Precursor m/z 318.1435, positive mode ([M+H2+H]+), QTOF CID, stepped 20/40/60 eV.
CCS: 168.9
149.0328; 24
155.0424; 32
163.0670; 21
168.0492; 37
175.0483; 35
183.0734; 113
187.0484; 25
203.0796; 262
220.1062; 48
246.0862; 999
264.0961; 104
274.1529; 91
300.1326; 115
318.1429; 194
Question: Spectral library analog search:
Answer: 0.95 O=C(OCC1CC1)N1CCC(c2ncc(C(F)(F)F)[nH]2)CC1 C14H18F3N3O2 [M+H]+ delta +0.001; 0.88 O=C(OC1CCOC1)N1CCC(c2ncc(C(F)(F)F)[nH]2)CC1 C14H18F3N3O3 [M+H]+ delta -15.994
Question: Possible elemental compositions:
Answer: C10H22ClN3O6 (+2.7 ppm), C16H17N3O4 (-4.2 ppm), C10H23FN3O3PS (+7.6 ppm); 43 CHNOPSFCl formulas within 10 ppm
Question: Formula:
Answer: C16H17N3O4
Question: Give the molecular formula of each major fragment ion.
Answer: 300.1326 C16H18N3O3+; 246.0862 C12H12N3O3+
Question: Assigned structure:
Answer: O=C(NC(CC1CC1)C(=O)O)c1cc(-c2ccccc2O)[nH]n1
